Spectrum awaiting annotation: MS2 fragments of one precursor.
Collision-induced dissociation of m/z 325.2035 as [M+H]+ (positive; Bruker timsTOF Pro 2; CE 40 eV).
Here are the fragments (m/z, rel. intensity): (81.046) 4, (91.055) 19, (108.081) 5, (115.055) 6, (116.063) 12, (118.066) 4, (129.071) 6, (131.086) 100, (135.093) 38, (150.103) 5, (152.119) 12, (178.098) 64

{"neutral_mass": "324.1950", "precursor_ion": "C19H25N4O+", "fragments": "178.098 C9H12N3O+, 152.119 C8H14N3+, 135.093 C8H11N2+, 131.086 C10H11+, 129.071 C10H9+, 116.063 C9H8+, 115.055 C9H7+, 91.055 C7H7+", "diagnostic_ions": "91.055 = benzyl/tropylium", "formula": "C19H24N4O", "rdbe": "10", "groups": "urea, benzene ring, piperidine, imidazole", "smiles": "O=C(NCc1ccc(C2CC2)cc1)N1CCC(c2c[nH]cn2)CC1"}
